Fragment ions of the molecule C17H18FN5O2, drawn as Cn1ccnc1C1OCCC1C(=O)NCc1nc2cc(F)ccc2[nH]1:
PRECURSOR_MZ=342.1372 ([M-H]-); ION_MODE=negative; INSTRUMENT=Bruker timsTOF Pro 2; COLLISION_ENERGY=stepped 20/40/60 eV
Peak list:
Major (30-100%)	342.137 [C17H17FN5O2-],312.128 [C16H15FN5O-]
Moderate (5-30%)	164.062 [C8H7FN3-],147.044,232.088
Minor (0-5%)	296.106 [C16H13FN4O-],166.060 [C7H8N3O2-],324.122 [C17H15FN5O-]
Collision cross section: 188.4
